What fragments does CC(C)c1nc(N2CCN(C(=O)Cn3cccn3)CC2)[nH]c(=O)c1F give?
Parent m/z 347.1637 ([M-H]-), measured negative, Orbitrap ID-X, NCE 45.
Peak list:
# tall [above 30% of base peak]
41.9980 [CNO-]; 124.0510 [C5H6N3O-]; 196.0884; 239.1305
# medium [5-30%]
156.0811; 170.0727; 222.1039
# short [below 5%]
67.0296 [C3H3N2-]; 347.1629 [C16H20FN6O2-]
